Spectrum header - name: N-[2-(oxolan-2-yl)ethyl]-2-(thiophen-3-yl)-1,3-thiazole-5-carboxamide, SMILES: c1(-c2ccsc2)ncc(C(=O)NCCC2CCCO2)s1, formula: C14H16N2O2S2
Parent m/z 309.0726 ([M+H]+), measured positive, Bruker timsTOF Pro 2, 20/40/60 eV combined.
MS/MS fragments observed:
193.9738:100[C8H4NOS2+] 167.9944:78[C7H6NS2+] 309.0732:76[C14H17N2O2S2+] 165.9787:70[C7H4NS2+] 211.0003:15[C8H7N2OS2+] 136.0221:7 122.0064:7
